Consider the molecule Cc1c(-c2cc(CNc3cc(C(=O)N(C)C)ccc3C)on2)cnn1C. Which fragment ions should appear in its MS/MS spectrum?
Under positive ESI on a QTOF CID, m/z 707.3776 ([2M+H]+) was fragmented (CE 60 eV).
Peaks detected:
above 30% of base peak: 309.135 [C17H17N4O2+] | 5-30%: 144.081 [C10H10N+],281.140 [C16H17N4O+],191.119 [C11H15N2O+],240.137,253.146 [C15H17N4+] | below 5%: 160.076 [C10H10NO+],164.082 [C8H10N3O+],212.119 [C13H14N3+],198.103 [C12H12N3+],138.066,148.076 [C9H10NO+],132.082 [C9H10N+]
Collision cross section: 254.9
